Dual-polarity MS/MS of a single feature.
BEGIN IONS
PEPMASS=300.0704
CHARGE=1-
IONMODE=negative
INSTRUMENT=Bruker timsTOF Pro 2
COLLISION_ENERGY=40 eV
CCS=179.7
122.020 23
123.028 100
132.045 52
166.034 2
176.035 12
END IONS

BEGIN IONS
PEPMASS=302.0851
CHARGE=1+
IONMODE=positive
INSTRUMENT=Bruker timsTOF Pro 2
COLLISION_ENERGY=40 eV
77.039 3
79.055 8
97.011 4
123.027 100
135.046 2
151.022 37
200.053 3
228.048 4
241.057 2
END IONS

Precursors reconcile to 301.0777 from 300.0704 as [M-H]-; 301.0778 from 302.0851 as [M+H]+.
1. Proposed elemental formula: C16H15NO3S
2. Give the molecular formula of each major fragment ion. from the [M+H]+ precursor, 228.048 C13H10NOS+; 151.022 C8H7OS+; 123.027 C7H7S+; 97.011 C5H5S+; 79.055 C6H7+
3. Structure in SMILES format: Cc1ccc(C(=O)O)cc1NC(=O)c1sccc1C1CC1
